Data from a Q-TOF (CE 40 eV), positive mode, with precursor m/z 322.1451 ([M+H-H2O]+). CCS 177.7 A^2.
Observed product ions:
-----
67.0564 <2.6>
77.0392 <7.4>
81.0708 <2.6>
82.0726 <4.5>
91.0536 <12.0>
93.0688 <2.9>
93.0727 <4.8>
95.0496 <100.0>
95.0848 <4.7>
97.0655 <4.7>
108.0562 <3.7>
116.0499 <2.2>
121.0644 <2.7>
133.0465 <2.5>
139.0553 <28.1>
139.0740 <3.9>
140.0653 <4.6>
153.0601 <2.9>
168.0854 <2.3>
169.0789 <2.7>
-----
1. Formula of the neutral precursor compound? C17H22FNO5
2. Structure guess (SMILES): COc1ccc(CC(=O)NCC(C(=O)O)C2CCOCC2)cc1F
3. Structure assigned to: 3-[2-(3-fluoro-4-methoxyphenyl)acetamido]-2-(oxan-4-yl)propanoic acid
